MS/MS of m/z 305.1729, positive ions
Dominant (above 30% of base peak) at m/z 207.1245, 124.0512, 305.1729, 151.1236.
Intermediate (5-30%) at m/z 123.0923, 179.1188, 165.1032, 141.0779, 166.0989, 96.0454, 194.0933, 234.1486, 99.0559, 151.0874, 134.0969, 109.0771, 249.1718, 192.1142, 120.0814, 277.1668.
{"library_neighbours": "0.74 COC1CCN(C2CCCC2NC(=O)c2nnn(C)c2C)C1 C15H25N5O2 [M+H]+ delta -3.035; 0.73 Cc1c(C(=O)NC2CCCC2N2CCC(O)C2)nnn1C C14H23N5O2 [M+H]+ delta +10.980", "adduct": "[M+H]+", "neutral_mass": "304.1648", "candidate_formulas": "C19H25FS (-1.6 ppm), C14H20N6O2 (+2.8 ppm), C22H21F (+9.5 ppm); 24 CHNOPSFCl formulas within 10 ppm", "formula": "C14H20N6O2", "smiles": "Cc1c(C(=O)NC2CCCC2Oc2cnn(C)c2)nnn1C", "instrument": "Bruker timsTOF Pro 2", "collision_energy": "20/40/60 eV combined", "ccs": "169.4"}
